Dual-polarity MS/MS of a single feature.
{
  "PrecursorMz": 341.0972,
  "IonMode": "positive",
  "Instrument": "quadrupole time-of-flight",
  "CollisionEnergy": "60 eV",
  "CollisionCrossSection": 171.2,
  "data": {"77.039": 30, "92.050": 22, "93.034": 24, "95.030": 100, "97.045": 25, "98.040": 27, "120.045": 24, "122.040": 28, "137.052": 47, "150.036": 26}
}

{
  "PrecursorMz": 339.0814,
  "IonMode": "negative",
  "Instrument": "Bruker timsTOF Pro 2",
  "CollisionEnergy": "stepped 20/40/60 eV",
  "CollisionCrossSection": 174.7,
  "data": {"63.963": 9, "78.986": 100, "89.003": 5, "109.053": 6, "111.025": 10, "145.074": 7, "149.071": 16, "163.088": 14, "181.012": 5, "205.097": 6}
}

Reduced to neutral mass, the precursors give 340.0899 from 341.0972 as [M+H]+, 340.0887 from 339.0814 as [M-H]-.
1. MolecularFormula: C15H17FN2O4S
2. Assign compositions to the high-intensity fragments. from the [M-H]- precursor, 149.071 C8H9N2O-, 111.025 C6H4FO-, 89.003 C6HO-, 78.986 CH3O2S-, 63.963 O2S-
3. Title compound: 3-[(2-fluorophenoxy)methyl]-5-{[1-(methanesulfonylmethyl)cyclopropyl]methyl}-1,2,4-oxadiazole
4. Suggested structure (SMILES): CS(=O)(=O)CC1(Cc2nc(COc3ccccc3F)no2)CC1
